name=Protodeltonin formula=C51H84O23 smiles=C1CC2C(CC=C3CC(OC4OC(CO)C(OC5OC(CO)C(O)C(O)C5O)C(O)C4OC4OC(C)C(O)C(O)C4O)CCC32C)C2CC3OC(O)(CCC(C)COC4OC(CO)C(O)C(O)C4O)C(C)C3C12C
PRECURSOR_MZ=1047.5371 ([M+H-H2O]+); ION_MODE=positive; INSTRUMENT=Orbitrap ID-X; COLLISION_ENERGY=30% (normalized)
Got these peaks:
85.0281 100 C4H5O2+, 253.1955 83, 129.0545 49 C6H9O3+, 271.2061 41, 71.0489 31 C4H7O+, 145.0495 19 C6H9O4+, 147.0652 18 C6H11O4+, 127.0388 16 C6H7O3+, 109.0647 12, 157.1009 11, 115.0752 11, 97.0282 9 C5H5O2+, 69.0696 9 C5H9+, 111.0438 9 C6H7O2+, 167.1066 7, 147.1169 7
